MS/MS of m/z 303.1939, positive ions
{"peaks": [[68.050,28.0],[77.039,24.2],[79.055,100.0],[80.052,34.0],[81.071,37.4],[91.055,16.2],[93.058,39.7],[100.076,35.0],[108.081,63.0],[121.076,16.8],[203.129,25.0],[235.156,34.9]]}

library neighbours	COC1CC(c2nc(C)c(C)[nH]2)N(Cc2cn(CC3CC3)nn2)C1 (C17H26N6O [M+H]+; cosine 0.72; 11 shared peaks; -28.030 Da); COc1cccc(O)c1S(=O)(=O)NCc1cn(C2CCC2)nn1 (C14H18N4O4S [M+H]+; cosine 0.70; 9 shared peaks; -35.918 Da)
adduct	[M+H]+
neutral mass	302.1855
candidate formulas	C7H24ClFN10 (+2.7 ppm), C15H22N6O (+3.7 ppm), C17H28F2S (-4.5 ppm), C12H26N6OS (-7.5 ppm); 16 CHNOPSFCl formulas within 10 ppm
formula	C15H22N6O
fragments	235.156 C12H19N4O+; 100.076 C5H10NO+; 93.058 C6H7N+
rdbe	8
groups	methoxy, tertiary amine, pyrrolidine, imidazole
smiles	COC1CC(c2ncc[nH]2)N(Cc2cn(CC3CC3)nn2)C1
instrument	Bruker timsTOF Pro 2
collision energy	40 eV
ccs	174.7
